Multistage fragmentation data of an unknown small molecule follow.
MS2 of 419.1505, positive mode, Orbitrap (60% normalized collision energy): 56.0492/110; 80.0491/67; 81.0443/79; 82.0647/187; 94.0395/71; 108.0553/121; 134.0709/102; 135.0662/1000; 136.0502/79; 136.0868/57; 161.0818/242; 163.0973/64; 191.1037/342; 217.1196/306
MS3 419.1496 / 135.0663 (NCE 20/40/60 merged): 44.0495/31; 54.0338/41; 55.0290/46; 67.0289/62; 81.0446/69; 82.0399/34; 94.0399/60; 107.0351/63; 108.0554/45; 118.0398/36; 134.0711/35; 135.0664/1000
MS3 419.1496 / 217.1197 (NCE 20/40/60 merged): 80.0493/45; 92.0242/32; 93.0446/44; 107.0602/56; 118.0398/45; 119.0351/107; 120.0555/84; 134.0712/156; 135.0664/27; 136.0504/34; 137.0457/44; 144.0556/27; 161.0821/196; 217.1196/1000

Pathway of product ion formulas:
C18H21ClFN8O+, minus C8H8ClFN2O gives C10H13N6+
adduct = [M+H]+
formula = C18H20ClFN8O
smiles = CCn1nnc2c(N3CCN(CC(=O)Nc4ccc(F)c(Cl)c4)CC3)ncnc21
